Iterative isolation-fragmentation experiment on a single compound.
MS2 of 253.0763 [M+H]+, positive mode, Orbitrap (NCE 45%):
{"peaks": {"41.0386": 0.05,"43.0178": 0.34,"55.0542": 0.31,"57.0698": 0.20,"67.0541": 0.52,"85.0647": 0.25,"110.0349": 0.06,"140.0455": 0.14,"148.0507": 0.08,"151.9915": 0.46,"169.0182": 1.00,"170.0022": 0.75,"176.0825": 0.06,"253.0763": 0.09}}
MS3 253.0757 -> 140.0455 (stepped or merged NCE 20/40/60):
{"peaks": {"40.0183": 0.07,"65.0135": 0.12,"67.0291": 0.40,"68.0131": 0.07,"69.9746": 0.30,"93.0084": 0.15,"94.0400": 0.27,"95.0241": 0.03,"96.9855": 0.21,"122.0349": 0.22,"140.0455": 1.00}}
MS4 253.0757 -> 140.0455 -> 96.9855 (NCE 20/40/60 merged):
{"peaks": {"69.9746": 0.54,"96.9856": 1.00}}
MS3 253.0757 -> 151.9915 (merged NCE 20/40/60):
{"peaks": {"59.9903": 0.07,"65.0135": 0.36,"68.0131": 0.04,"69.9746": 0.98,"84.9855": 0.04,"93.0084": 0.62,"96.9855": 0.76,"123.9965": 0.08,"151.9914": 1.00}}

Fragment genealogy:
C10H13N4O2S+ -(C5H11NO)-> C5H2N3OS+
Q: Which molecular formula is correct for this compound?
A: C10H12N4O2S
Q: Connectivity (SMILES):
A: O=c1[nH]c(=S)n(CC2CCCO2)c2nc[nH]c12
